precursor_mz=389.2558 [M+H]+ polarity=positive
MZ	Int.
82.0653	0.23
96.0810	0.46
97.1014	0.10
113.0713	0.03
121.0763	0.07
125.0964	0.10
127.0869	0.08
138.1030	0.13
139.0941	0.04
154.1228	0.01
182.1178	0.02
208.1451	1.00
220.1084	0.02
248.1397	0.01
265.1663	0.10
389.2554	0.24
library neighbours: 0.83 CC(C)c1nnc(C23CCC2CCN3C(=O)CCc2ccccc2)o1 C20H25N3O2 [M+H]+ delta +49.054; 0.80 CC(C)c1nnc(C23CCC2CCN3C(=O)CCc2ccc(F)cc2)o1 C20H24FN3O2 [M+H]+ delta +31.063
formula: C21H32N4O3
smiles: CC(C)c1nnc(C23CCC2CCN3C(=O)CNC(=O)CC2CCCCC2)o1
instrument: Bruker timsTOF Pro 2
collision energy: stepped 20/40/60 eV
ccs: 196.4
